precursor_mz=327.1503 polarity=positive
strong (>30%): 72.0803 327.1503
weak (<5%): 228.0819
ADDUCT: [M+H]+
CANDIDATE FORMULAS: C19H19FN2O2 (-0.1 ppm), C12H19FN8S (-2.2 ppm), C16H20F2N2O3 (-3.6 ppm), C14H19F5N2O (+3.9 ppm); 22 CHNOPSFCl formulas within 5 ppm
FORMULA: C19H19FN2O2
FRAGMENTS: 72.0803 C4H10N+
SMILES: c1cc(CC(=O)N2CCCC2)ccc1NC(=O)c1cccc(F)c1
INSTRUMENT: Orbitrap ID-X
COLLISION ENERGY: NCE 20%
